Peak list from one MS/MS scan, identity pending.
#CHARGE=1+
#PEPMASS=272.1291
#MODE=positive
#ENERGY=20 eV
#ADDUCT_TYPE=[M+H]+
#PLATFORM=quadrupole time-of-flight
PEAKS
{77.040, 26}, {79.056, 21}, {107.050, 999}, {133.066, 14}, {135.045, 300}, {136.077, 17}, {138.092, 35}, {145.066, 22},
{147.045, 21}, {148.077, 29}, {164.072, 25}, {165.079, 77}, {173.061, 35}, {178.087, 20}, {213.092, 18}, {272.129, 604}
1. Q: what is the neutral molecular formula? C16H17NO3
2. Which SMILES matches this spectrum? CN(Cc1cccc(O)c1)C(=O)C1CC1c1ccco1
3. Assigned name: 2-(furan-2-yl)-N-[(3-hydroxyphenyl)methyl]-N-methylcyclopropane-1-carboxamide
